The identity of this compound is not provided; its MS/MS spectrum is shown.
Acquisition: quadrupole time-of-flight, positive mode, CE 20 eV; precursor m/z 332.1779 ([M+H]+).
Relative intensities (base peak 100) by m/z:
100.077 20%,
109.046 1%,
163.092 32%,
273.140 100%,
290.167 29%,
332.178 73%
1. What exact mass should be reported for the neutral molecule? 331.1696
2. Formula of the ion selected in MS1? C18H23FN3O2+
3. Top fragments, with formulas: 290.167 C16H21FN3O+, 273.140 C16H18FN2O+, 163.092 C11H12F+, 100.077 C5H10NO+
4. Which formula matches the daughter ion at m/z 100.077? C5H10NO+
5. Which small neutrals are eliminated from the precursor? C2H2O (ketene) to 290.167
6. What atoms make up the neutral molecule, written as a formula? C18H22FN3O2
7. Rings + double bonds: 9
8. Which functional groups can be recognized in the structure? amide, benzene ring, aryl fluoride
9. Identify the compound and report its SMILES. CC(=O)NC(C)(C)c1noc(C2(c3ccc(F)cc3)CCCC2)n1
10. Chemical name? N-(2-{5-[1-(4-fluorophenyl)cyclopentyl]-1,2,4-oxadiazol-3-yl}propan-2-yl)acetamide
